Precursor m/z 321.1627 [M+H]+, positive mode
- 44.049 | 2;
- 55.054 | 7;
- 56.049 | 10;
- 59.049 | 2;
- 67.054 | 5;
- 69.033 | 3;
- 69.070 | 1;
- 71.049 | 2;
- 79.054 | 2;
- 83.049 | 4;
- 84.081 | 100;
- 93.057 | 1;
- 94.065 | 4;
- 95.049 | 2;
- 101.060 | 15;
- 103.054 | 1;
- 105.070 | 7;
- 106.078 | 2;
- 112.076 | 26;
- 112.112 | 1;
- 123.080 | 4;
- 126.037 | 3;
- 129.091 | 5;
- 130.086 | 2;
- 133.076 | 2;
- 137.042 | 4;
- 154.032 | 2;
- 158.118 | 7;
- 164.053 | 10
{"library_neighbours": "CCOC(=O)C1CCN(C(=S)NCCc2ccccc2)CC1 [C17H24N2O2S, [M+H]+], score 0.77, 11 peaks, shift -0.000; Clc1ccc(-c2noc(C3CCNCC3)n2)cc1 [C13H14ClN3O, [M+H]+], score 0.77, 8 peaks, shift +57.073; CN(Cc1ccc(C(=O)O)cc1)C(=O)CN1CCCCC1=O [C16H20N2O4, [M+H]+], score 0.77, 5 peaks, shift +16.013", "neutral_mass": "320.1558", "formula": "C17H24N2O2S", "precursor_ion": "C17H25N2O2S+", "fragments": "164.053 C9H10NS+; 112.076 C6H10NO+; 101.060 C5H9O2+; 84.081 C5H10N+; 56.049 C3H6N+", "diagnostic_ions": "84.081 = tetrahydropyridinium (piperidine type)", "smiles": "CCOC(=O)C1CCCN(C(=S)Nc2cc(C)cc(C)c2)C1", "instrument": "Orbitrap ID-X", "collision_energy": "60% (normalized)"}
